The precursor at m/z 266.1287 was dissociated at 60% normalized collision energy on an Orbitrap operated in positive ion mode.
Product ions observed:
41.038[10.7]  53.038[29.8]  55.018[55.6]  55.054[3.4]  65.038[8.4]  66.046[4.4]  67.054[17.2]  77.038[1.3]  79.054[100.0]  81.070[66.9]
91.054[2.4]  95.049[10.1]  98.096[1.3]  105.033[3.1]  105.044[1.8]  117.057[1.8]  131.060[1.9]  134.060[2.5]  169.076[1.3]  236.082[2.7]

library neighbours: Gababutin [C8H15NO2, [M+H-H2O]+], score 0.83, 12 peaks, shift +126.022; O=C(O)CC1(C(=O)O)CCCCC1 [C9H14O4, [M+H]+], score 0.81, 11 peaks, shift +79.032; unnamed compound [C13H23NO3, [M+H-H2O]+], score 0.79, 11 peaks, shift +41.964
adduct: [M+H]+
neutral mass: 265.1215
candidate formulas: C8H16F5N3O (+0.3 ppm), C16H15N3O (-0.3 ppm), C8H19N5O3S (+2.1 ppm), C11H15F4N3 (+4.6 ppm), C13H16FN3O2 (-4.6 ppm); 6 CHNOPSFCl formulas within 5 ppm
formula: C16H15N3O
fragments: 81.070 C6H9+; 79.054 C6H7+; 67.054 C5H7+; 53.038 C4H5+; 41.038 C3H5+
smiles: C1(C2CC2)CC1c1nc(-c2cccc3[nH]ccc23)no1
